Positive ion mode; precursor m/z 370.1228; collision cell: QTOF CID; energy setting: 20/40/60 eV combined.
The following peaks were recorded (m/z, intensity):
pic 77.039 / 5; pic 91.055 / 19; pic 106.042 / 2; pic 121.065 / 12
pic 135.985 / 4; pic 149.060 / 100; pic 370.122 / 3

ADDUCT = [M+H]+
FORMULA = C19H19N3O3S
GROUPS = amide; methoxy; nitrile; benzene ring; piperazine; thiophene
NAME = 2-[4-(3-methoxy-4-methylbenzoyl)piperazine-1-carbonyl]thiophene-3-carbonitrile
SMILES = c1c(C(=O)N2CCN(C(=O)c3sccc3C#N)CC2)ccc(C)c1OC
